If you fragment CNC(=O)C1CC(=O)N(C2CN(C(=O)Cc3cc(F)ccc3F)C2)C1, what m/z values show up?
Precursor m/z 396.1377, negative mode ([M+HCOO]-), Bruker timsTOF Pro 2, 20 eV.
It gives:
mass: 112.041,237.084,350.132,396.137
Abund: 100,6,43,8
assignment: C5H6NO2-,C12H11F2N2O-,C17H18F2N3O3-,-
CCS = 190.9
